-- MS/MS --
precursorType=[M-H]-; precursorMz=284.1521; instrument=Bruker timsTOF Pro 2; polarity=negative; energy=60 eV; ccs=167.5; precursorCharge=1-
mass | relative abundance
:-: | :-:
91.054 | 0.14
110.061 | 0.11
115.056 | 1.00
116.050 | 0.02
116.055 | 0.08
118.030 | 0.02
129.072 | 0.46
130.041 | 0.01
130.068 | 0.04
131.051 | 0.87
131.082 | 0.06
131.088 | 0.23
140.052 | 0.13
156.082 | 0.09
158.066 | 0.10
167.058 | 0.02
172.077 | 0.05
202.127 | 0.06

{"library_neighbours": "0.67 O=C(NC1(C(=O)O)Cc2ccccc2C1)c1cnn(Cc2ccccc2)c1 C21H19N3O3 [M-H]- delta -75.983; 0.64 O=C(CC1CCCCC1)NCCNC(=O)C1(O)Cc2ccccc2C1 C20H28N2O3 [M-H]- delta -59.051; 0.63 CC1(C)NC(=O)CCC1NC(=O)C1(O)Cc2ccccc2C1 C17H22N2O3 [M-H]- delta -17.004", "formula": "C15H19N5O", "fragments": "131.088 C10H11-, 131.051 C9H7O-, 129.072 C10H9-, 115.056 C9H7-, 91.054 C7H7-", "smiles": "Cc1ccccc1C1CCCN1C(=O)CCc1nn[nH]n1"}
